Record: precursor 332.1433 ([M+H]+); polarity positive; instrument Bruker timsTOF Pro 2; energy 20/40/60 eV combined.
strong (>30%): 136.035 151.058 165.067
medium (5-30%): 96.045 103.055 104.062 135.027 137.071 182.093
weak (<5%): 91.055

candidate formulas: C17H21N3O2S (+1.7 ppm), C22H18FNO (-3.7 ppm), C19H22ClNO2 (+6.4 ppm); 53 CHNOPSFCl formulas within 10 ppm
formula: C17H21N3O2S
smiles: CSc1ccc(C(C)NC(=O)Cc2c(C)nc(C)[nH]c2=O)cc1
